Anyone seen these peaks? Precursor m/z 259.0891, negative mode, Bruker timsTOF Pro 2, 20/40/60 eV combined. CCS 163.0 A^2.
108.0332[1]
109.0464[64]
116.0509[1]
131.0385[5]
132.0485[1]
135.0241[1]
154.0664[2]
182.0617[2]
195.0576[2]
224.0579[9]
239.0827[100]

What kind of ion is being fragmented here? [M-H]-. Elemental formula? C14H13FN2O2. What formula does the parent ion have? C14H12FN2O2-. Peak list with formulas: 239.0827 C14H11N2O2-, 224.0579 C13H8N2O2-, 109.0464 C7H6F-. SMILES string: Cn1cc(NC(=O)Cc2ccccc2F)ccc1=O.
